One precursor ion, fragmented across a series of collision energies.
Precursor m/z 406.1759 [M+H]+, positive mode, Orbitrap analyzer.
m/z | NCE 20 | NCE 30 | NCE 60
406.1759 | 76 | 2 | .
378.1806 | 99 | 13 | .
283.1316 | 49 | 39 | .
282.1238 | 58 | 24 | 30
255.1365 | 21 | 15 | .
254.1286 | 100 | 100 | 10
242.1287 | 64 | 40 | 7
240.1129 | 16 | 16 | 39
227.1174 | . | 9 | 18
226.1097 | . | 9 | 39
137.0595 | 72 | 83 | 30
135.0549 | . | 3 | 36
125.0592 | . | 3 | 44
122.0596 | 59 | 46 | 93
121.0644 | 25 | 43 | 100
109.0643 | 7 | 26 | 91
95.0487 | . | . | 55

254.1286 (C15H16N3O+) is most intense at low collision energy but is overtaken by 121.0644 (C8H9O+) at high collision energy.
Determine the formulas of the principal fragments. 378.1806 C22H24N3O3+, 282.1238 C16H16N3O2+, 254.1286 C15H16N3O+, 242.1287 C14H16N3O+, 240.1129 C14H14N3O+, 227.1174 C14H15N2O+, 226.1097 C14H14N2O+, 137.0595 C8H9O2+. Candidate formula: C23H23N3O4. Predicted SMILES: c1cc(OCC(=O)Nc2c(C#N)c(C)c(C)n2-c2ccc(OC)cc2)ccc1OC.
